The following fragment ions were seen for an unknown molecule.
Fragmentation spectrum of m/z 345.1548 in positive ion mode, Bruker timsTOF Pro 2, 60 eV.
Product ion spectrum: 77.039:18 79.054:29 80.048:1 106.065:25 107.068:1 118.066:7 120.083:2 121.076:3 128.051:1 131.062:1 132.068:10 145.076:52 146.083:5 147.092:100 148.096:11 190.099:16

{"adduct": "[M+H]+", "formula": "C15H19F3N4O2", "name": "3-methoxy-N-(2-methyl-5,6,7,8-tetrahydroquinazolin-6-yl)-3-(trifluoromethyl)azetidine-1-carboxamide", "smiles": "COC1(C(F)(F)F)CN(C(=O)NC2CCc3nc(C)ncc3C2)C1"}
